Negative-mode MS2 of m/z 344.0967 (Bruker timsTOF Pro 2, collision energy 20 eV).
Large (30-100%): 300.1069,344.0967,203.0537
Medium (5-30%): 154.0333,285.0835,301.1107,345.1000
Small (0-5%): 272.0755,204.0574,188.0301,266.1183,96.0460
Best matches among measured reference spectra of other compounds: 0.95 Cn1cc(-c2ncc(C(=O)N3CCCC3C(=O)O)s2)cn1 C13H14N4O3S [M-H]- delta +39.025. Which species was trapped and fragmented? [M-H]-. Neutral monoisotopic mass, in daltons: 345.1035. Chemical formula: C18H19NO4S. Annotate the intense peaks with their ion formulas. 300.1069 C17H18NO2S-, 203.0537 C12H11OS-, 154.0333 C7H8NOS-. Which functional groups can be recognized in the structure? carboxylic acid, amide, methoxy, benzene ring, pyrrolidine, thiophene. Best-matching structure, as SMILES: COc1ccc(-c2cc(C(=O)N3CCCC3C(=O)O)sc2C)cc1.
